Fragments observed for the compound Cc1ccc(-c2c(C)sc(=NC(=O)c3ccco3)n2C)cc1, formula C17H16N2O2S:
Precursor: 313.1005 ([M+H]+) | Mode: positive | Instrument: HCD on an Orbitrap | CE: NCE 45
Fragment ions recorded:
[94.029,26], [95.013,1000], [192.084,21], [217.080,68], [218.087,42], [219.096,29], [220.079,308], [245.075,292], [313.101,175]
